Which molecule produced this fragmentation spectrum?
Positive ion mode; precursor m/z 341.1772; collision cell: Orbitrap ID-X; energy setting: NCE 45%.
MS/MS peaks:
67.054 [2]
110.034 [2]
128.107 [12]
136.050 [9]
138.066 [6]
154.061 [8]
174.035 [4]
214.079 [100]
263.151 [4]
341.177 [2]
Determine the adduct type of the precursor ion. [M+H]+
What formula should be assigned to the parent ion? C16H23F2N4O2+
Fragment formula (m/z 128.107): C7H14NO+
Formula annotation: C16H22F2N4O2
Hydrogen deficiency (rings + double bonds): 7
Groups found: amide; aniline nitrogen; morpholine; pyrazole
Q: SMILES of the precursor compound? CC1CC(C(F)F)n2ncc(C(=O)N3CCOC4CCCC43)c2N1
